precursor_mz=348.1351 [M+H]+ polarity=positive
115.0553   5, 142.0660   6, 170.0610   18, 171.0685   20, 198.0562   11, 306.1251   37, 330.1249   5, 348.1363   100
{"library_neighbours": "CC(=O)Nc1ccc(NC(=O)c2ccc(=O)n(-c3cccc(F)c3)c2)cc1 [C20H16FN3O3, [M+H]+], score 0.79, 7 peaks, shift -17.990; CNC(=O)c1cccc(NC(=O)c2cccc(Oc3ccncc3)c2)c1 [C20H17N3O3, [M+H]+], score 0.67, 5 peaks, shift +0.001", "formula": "C20H17N3O3", "smiles": "CC(=O)Nc1cccc(NC(=O)c2cccc(Oc3ccncc3)c2)c1", "name": "N-(3-acetamidophenyl)-3-(pyridin-4-yloxy)benzamide", "instrument": "Bruker timsTOF Pro 2", "collision_energy": "stepped 20/40/60 eV", "ccs": "181.7"}
